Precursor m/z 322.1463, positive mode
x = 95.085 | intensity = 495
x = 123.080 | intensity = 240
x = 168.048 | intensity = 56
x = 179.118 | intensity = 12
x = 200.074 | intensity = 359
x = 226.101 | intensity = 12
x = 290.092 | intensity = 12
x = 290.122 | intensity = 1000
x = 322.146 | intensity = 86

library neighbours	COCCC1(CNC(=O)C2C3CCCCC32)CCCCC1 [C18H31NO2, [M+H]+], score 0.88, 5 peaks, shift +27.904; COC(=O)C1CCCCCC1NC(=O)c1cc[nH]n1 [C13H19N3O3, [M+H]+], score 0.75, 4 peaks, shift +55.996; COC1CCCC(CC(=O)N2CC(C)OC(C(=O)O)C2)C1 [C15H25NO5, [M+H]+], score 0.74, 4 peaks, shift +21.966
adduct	[M+H]+
candidate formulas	C17H23NO3S (-2.6 ppm), C9H22ClF2N5O3 (+3.4 ppm), C15H22F3NOS (+5.0 ppm); 18 CHNOPSFCl formulas within 5 ppm
formula	C17H23NO3S
precursor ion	C17H24NO3S+
instrument	Orbitrap ID-X
collision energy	NCE 20%
